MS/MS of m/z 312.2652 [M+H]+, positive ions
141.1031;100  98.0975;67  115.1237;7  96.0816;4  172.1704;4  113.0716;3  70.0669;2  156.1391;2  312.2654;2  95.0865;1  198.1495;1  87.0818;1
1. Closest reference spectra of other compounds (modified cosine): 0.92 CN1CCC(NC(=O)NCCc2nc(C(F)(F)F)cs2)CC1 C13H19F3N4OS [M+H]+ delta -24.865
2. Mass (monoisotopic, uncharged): 311.2573
3. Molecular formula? C17H33N3O2
4. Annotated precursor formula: C17H34N3O2+
5. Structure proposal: CN1CCC(NC(=O)NCC2CCCOC2C(C)(C)C)CC1
6. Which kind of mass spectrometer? Bruker timsTOF Pro 2
7. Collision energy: 40 eV
8. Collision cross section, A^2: 183.7
